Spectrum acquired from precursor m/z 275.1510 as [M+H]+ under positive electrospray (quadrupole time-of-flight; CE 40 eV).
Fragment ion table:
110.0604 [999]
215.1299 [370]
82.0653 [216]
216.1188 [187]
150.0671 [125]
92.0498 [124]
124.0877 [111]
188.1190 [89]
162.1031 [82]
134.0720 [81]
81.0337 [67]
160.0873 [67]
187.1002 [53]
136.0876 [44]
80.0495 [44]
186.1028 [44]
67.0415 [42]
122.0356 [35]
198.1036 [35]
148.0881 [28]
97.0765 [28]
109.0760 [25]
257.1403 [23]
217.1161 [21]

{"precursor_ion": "C14H19N4O2+", "formula": "C14H18N4O2", "groups": "amide; piperidine; pyrrolidine; pyrazole", "smiles": "CC(=O)N1CC2CC2(C(=O)Nc2cc3n(n2)CCC3)C1", "name": "3-acetyl-N-{4H,5H,6H-pyrrolo[1,2-b]pyrazol-2-yl}-3-azabicyclo[3.1.0]hexane-1-carboxamide"}
